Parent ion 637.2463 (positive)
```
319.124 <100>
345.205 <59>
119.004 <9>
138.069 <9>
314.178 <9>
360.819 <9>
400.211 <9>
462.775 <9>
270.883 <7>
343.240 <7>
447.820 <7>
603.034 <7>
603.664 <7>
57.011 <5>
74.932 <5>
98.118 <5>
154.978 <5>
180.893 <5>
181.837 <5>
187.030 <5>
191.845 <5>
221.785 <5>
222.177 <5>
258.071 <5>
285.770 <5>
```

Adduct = [2M+H]+
Formula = C14H17F3N2O3
Smiles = Cc1cc(=O)[nH]cc1C(=O)N1CCC(CO)(C(F)(F)F)CC1
Instrument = Bruker timsTOF Pro 2
Collision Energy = 40 eV
Ccs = 242.9
